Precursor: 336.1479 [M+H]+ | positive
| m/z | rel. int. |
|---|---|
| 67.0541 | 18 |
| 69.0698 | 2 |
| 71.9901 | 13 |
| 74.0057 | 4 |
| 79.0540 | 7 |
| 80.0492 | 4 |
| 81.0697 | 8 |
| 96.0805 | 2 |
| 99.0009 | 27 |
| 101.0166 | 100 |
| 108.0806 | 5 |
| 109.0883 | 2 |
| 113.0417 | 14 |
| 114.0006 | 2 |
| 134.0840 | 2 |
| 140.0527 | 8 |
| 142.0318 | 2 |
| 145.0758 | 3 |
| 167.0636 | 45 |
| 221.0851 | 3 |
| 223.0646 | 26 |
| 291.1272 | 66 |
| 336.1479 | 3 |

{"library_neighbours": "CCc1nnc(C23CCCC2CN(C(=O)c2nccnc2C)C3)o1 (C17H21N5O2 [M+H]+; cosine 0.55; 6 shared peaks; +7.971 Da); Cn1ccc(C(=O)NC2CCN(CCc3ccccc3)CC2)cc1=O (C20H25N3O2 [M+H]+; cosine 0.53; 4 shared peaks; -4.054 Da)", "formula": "C15H21N5O2S", "precursor_ion": "C15H22N5O2S+", "fragments": "291.1272 C14H19N4OS+; 223.0646 C9H11N4OS+; 80.0492 C5H6N+; 67.0541 C5H7+", "groups": "amide; alcohol; piperidine; imidazole", "smiles": "NC(=O)C1(O)CCN(c2nn3cc(C4CCCC4)nc3s2)CC1", "instrument": "Orbitrap ID-X", "collision_energy": "60% (normalized)"}
